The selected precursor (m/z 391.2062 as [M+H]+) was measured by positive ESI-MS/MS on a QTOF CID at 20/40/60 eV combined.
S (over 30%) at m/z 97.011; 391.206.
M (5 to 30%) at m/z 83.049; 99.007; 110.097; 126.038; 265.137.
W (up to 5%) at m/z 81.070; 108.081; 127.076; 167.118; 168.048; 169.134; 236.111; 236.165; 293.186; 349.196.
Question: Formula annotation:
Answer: C21H30N2O3S
Question: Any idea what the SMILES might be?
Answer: c1cc(CN(C(C)=O)C2CC23CCN(C(=O)CCC2CCOC2)CC3)cs1
